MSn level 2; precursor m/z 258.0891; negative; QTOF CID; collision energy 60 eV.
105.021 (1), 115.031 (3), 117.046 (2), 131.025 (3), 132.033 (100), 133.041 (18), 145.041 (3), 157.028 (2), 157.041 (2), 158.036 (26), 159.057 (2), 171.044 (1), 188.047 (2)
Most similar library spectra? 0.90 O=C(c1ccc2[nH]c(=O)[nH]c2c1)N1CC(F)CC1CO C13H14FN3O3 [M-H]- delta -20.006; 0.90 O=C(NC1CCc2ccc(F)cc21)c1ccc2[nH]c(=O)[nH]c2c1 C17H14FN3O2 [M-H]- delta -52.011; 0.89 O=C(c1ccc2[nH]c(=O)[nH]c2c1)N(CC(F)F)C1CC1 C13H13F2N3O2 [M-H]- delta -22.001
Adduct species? [M-H]-
Formulas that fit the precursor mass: C13H13N3O3 (+2.6 ppm), C8H13F4N3O2 (+7.7 ppm), C13H16ClF2N (+9.4 ppm); 21 CHNOPSFCl formulas within 10 ppm
Determine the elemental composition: C13H13N3O3
How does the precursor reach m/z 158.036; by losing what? C5H8O2
Chemical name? 5-{6-oxa-1-azaspiro[3.3]heptane-1-carbonyl}-2,3-dihydro-1H-1,3-benzodiazol-2-one
What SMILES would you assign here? O=C(c1ccc2[nH]c(=O)[nH]c2c1)N1CCC12COC2
